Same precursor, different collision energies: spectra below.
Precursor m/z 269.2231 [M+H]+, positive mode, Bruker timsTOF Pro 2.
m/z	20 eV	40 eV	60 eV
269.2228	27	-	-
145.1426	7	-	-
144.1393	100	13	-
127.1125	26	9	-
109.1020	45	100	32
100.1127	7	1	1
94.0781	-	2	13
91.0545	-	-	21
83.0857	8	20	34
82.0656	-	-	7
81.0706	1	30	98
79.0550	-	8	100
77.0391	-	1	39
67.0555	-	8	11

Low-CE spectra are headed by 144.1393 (C8H18NO+); high-CE spectra are headed by 79.0550 (C6H7+).
Assigned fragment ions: 144.1393 C8H18NO+, 127.1125 C8H15O+, 109.1020 C8H13+, 94.0781 C7H10+, 91.0545 C7H7+, 83.0857 C6H11+, 81.0706 C6H9+, 79.0550 C6H7+. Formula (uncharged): C15H28N2O2. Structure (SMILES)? O1CCC(CNC(=O)NC(CC)CC=C)C1C(C)C. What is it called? 3-(hex-5-en-3-yl)-1-{[2-(propan-2-yl)oxolan-3-yl]methyl}urea.
